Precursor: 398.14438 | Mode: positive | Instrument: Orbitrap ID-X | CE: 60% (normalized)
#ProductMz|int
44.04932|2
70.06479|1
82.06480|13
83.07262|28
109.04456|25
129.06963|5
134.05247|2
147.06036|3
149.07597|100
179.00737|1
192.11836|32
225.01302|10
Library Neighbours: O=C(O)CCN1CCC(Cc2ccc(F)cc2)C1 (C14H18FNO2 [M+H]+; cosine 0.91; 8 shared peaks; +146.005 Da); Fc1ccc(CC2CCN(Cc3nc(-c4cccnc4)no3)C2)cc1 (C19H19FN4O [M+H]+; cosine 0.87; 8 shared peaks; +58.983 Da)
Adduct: [M+H]+
Formula: C20H20FN5OS
Fragments: 192.11836 C12H15FN+, 149.07597 C10H10F+, 83.07262 C5H9N+
Smiles: Cn1c(=O)c2sccc2n2c(CN3CCC(Cc4ccc(F)cc4)C3)nnc12
